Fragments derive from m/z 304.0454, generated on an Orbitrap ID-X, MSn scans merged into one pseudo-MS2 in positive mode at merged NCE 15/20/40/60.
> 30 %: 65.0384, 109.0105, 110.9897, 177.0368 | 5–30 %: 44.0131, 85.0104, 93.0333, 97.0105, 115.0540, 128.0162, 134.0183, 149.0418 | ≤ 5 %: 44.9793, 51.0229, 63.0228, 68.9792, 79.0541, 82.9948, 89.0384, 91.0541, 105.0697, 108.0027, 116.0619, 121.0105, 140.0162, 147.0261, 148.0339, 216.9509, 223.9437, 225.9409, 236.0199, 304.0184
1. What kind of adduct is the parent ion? [M+H]+
2. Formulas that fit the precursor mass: C12H11F2NO4S (+1.4 ppm), C7H15ClN3O6P (-1.9 ppm), C9H16Cl2FN3OS (+2.0 ppm), C15H13NO2S2 (-2.1 ppm), C15H5N5O3 (-3.7 ppm); 27 CHNOPSFCl formulas within 5 ppm
3. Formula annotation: C15H13NO2S2
4. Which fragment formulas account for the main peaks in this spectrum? 177.0368 C10H9OS+, 134.0183 C8H6S+, 128.0162 C5H6NOS+, 110.9897 C5H3OS+, 109.0105 C6H5S+, 93.0333 C6H5O+, 85.0104 C4H5S+, 65.0384 C5H5+
5. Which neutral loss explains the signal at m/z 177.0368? C5H5NOS
6. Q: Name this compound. N-[2-(furan-2-yl)-2-(thiophen-3-yl)ethyl]thiophene-2-carboxamide
7. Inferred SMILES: O=C(NCC(c1ccsc1)c1ccco1)c1cccs1
